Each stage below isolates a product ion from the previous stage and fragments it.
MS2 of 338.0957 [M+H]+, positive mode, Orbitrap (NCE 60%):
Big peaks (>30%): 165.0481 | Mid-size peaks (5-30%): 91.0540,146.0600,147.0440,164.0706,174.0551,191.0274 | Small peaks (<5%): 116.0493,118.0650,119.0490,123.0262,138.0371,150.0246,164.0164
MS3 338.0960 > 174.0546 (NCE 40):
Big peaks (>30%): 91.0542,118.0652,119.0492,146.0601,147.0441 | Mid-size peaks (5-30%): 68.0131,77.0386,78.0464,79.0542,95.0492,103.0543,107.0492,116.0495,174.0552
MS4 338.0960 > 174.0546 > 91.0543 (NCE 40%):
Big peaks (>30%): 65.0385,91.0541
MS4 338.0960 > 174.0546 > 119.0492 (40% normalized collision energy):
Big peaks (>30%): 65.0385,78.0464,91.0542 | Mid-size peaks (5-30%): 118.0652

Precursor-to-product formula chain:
C18H16N3O2S+ -(C8H8N2S)-> C10H8NO2+ -(C2HNO)-> C8H7O+
Write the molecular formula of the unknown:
C18H15N3O2S
Report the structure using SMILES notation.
Cc1ccc2nc(NC(=O)Cc3noc4ccc(C)cc34)sc2c1
